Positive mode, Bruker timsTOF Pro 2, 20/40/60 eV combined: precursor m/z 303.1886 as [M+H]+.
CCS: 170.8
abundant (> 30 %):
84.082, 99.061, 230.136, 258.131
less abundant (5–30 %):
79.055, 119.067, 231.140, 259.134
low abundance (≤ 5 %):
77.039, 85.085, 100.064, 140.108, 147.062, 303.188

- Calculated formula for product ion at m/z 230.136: C12H18F2NO+
- Can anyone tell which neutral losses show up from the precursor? C2H7N (dimethylamine or ethylamine) to 258.131
- Assigned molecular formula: C15H24F2N2O2
- rdbe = 4
- Identify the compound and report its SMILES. CCNC(=O)C1(NC(=O)C2CCC(F)(F)CC2)CCCC1
- Best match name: N-[1-(ethylcarbamoyl)cyclopentyl]-4,4-difluorocyclohexane-1-carboxamide
